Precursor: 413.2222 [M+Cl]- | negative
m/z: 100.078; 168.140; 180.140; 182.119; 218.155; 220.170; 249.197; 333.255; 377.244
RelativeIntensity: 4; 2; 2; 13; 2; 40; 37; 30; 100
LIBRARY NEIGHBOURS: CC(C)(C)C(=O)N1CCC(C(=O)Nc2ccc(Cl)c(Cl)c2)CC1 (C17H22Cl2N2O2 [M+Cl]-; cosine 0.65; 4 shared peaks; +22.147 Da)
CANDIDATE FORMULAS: C20H39ClO4 (-2.3 ppm), C21H34N2O4 (+2.5 ppm), C19H31FN6O (-4.1 ppm), C14H31FN8O3 (+6.6 ppm); 28 CHNOPSFCl formulas within 10 ppm
FORMULA: C21H34N2O4
NEUTRAL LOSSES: ClH (hydrogen chloride) to 377.244
SMILES: CCC(C)C(=O)N1CCCC(C(=O)N2CCC(C(=O)O)C3CCCCC32)C1
NAME: 1-[1-(2-methylbutanoyl)piperidine-3-carbonyl]-decahydroquinoline-4-carboxylic acid
INSTRUMENT: Bruker timsTOF Pro 2
COLLISION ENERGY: 40 eV
CCS: 196.2
